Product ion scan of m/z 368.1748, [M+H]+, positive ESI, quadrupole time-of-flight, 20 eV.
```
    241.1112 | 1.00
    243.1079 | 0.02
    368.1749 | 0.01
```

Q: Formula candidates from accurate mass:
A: C18H26ClN3O3 (+3.4 ppm), C14H27F5NO2P (-6.6 ppm), C23H26ClNO (-7.5 ppm); 58 CHNOPSFCl formulas within 10 ppm
Q: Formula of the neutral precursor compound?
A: C18H26ClN3O3
Q: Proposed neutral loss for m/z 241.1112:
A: C6H9NO2
Q: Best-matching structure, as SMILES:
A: O=C(NC1CCOCC1)N1CCN(CCOc2ccccc2Cl)CC1
Q: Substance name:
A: 4-[2-(2-chlorophenoxy)ethyl]-N-(oxan-4-yl)piperazine-1-carboxamide
